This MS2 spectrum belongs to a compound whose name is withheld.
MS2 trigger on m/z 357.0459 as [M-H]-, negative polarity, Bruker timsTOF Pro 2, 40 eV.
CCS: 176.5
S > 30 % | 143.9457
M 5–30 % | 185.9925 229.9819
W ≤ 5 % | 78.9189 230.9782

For [M-H]- the neutral molecule weighs 357.0459 + 1.0073 = 358.0532.
The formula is C14H19BrN2O4 (+1.0 ppm, RDBE 6).
Key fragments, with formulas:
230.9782 C7H8BrN2O2-, loss of C7H10O2
185.9925 C7H9BrN-, loss of C7H9NO4
143.9457 C4H3BrN-, loss of C10H15NO4
Final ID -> CC(C)n1cc(Br)cc1C(=O)N1CCOC(CC(=O)O)C1 | C14H19BrN2O4
